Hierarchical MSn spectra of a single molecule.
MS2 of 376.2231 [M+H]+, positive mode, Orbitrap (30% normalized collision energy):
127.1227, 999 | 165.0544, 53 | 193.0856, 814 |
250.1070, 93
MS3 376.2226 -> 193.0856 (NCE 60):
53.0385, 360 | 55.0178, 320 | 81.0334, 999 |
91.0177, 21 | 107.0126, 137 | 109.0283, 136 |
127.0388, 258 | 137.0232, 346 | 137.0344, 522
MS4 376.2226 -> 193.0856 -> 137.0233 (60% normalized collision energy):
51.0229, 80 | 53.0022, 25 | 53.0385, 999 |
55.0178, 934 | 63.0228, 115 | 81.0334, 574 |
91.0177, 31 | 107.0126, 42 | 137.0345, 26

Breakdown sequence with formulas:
C20H30N3O4+ -(C9H17N3O)-> C11H13O3+ -(C4H8)-> C7H5O3+
Formula	C20H29N3O4
Smiles	CCOc1ccc(C(=O)NCC(=O)N2CCN3CCCC3C2)cc1OCC
